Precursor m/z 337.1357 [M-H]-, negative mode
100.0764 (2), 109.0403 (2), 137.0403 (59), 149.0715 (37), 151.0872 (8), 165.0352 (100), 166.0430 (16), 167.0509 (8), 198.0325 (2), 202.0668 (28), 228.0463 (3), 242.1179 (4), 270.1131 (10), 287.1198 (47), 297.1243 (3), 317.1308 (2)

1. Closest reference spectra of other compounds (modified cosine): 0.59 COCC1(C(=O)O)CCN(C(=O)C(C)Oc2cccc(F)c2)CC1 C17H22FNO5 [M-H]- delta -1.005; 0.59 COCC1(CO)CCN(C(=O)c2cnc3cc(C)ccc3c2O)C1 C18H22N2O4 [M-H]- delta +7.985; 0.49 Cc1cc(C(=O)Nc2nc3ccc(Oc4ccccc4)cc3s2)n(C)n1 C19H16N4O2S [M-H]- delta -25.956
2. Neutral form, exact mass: 338.1442
3. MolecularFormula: C17H20F2N2O3
4. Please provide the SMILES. CC(C)N1C(=O)CCC1C(=O)NC1(c2c(F)cccc2F)COC1
5. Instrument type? Orbitrap ID-X
6. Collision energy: NCE 20
